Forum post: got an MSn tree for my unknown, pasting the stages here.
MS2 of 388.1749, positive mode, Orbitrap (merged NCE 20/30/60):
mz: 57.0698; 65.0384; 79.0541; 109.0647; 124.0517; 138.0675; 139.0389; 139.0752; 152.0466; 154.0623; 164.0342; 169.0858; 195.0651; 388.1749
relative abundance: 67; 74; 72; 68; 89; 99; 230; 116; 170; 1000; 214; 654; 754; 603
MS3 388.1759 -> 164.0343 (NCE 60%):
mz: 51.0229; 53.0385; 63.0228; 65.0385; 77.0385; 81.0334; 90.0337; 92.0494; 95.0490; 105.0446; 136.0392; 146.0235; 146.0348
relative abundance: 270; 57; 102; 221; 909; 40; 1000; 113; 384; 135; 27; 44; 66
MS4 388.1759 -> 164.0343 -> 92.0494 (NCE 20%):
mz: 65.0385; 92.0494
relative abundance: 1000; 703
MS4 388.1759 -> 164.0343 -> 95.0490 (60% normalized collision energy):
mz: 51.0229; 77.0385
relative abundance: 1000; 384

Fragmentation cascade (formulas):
C21H26NO6+ -(C13H20O3)-> C8H6NO3+ -(C2O3)-> C6H6N+
Which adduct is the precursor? [M+H]+
Composition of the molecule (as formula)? C21H25NO6
Putative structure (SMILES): COc1cc(C(=O)Nc2ccc(C(=O)OCC(C)C)cc2)cc(OC)c1OC
